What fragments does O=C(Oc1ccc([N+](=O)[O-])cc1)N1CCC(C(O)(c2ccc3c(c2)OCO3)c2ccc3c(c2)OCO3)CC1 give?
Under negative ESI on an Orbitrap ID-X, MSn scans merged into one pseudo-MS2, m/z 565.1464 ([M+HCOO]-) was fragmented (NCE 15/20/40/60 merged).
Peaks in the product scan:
# LARGE, >30%
138.019 [C6H4NO3-]	108.022 [C6H4O2-]
# MEDIUM, 5-30%
44.998 [CHO2-]	45.993 [NO2-]
# SMALL, <5%
92.027 [C6H4O-]
